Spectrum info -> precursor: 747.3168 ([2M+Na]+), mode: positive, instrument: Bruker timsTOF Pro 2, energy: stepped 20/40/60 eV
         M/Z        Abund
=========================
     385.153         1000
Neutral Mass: 362.1630
Formula: C22H22N2O3
Fragments: 385.153 C22H22N2NaO3+
